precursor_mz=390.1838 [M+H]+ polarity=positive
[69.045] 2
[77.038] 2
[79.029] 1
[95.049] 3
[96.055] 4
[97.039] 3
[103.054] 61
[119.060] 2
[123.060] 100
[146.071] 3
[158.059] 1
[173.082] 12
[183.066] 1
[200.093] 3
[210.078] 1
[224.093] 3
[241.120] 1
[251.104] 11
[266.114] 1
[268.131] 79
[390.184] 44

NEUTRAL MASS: 389.1764
CANDIDATE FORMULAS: C21H20FN7 (+0.3 ppm), C17H31ClF3NOS (-0.4 ppm), C13H30ClFN5O3P (+1.6 ppm), C10H22F3N9O4 (+4.7 ppm); 48 CHNOPSFCl formulas within 5 ppm
FORMULA: C21H20FN7
DIAGNOSTIC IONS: 77.038 = phenyl
GROUPS: benzene ring, pyridine, pyrazole, aryl fluoride
NAME: ilginatinib
SMILES: CC(Nc1cc(-c2cnn(C)c2)cc(Nc2cnccn2)n1)c1ccc(F)cc1
INSTRUMENT: Orbitrap ID-X
COLLISION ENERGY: NCE 20/30/60 merged
